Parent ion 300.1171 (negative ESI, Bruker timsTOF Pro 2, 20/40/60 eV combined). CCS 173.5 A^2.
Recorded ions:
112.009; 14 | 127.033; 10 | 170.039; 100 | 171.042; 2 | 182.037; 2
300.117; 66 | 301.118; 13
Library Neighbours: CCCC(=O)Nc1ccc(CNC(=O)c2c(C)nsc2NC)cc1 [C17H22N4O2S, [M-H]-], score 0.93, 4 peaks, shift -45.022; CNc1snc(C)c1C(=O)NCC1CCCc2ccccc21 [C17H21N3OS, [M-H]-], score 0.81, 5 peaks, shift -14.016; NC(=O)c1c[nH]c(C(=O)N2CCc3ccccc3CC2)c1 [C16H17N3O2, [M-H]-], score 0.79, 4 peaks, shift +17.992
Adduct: [M-H]-
Candidate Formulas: C16H19N3OS (-1.7 ppm), C21H16FN (-7.6 ppm), C11H17ClFN7 (+8.6 ppm), C12H19N3O6 (-10.0 ppm); 31 CHNOPSFCl formulas within 10 ppm
Formula: C16H19N3OS
Precursor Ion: C16H18N3OS-
Fragments: 170.039 C6H8N3OS-, 127.033 C5H7N2S-, 112.009 C4H4N2S-
Rdbe: 9
Smiles: O=C(c1c(C)nsc1NC)N1CCC(c2ccccc2)C1
